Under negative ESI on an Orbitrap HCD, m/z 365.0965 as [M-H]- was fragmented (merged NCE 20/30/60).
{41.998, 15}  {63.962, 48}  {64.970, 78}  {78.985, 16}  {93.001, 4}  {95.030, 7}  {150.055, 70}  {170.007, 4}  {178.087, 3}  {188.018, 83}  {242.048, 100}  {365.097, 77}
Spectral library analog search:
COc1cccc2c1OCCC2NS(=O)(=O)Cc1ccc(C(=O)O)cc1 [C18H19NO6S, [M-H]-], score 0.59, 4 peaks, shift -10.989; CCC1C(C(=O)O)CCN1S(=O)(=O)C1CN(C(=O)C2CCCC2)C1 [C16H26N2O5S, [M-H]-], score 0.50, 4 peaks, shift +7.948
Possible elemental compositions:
C12H20ClFN6O2S (-0.9 ppm), C17H19FN2O4S (-3.2 ppm), C21H19O4P (+4.6 ppm); 63 CHNOPSFCl formulas within 5 ppm
Give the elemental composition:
C17H19FN2O4S
Q: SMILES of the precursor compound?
O(C)c1cccc(C(=O)NCCS(=O)(=O)NCc2ccc(F)cc2)c1
